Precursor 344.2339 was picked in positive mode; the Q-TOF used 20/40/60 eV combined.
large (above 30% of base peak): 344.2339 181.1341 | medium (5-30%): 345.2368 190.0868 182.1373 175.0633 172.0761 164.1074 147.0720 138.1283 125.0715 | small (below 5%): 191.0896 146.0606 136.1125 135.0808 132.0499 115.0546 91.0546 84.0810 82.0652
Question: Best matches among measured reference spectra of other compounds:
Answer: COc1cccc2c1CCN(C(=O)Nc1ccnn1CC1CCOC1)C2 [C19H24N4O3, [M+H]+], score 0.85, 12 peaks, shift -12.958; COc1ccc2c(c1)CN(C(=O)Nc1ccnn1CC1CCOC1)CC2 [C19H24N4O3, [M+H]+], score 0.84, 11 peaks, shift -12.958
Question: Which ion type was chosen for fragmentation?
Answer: [M+H]+
Question: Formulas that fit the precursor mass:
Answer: C20H29N3O2 (+1.9 ppm), C15H29F4N3O (+5.7 ppm), C15H27F2N7 (-8.7 ppm), C25H29N (-9.8 ppm); 21 CHNOPSFCl formulas within 10 ppm
Question: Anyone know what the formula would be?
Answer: C20H29N3O2
Question: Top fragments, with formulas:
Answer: 190.0868 C11H12NO2+, 181.1341 C10H17N2O+, 172.0761 C11H10NO+, 138.1283 C9H16N+, 125.0715 C6H9N2O+
Question: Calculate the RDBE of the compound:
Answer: 8
Question: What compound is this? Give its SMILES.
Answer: C=C(C)CN1CCC(NC(=O)N2CCc3ccc(OC)cc3C2)CC1
Question: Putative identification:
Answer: 7-methoxy-N-[1-(2-methylprop-2-en-1-yl)piperidin-4-yl]-1,2,3,4-tetrahydroisoquinoline-2-carboxamide
